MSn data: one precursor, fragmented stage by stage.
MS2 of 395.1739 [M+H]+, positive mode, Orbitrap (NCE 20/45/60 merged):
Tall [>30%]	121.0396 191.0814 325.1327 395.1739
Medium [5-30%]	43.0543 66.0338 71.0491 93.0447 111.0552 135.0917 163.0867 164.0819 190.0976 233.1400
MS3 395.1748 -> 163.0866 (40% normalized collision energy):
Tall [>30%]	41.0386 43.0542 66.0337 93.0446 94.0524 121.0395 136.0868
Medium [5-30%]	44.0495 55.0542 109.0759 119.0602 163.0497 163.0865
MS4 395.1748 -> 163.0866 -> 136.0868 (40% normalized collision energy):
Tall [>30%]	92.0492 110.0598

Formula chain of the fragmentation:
C18H27N4O4S+ -(C9H16N2O3S)-> C9H11N2O+
Which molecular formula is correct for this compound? C18H26N4O4S. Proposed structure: CC(C)C(=O)Nc1cc(C(=O)N2CCN(C3CCS(=O)(=O)C3)CC2)ccn1.
